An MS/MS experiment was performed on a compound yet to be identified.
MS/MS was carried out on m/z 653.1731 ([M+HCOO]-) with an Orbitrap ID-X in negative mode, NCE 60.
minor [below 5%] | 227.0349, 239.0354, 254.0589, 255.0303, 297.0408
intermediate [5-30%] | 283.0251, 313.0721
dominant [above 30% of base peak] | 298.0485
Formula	C28H32O15
Rdbe	13
Groups	phenol; alcohol; methoxy; glycoside; benzene ring
Name	Kakkalide
Smiles	COc1ccc(-c2coc3cc(OC4OC(COC5OCC(O)C(O)C5O)C(O)C(O)C4O)c(OC)c(O)c3c2=O)cc1
Reported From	Pueraria montana
